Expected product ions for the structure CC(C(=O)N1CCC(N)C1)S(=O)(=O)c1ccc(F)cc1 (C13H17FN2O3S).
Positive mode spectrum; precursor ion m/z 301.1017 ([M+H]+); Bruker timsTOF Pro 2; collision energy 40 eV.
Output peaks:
```text
picco 95.0299: 100
picco 142.1108: 92
picco 158.9914: 57
picco 68.0506: 57
picco 85.0768: 50
picco 69.0580: 44
picco 70.0658: 30
picco 142.9967: 29
```
Collision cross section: 165.1
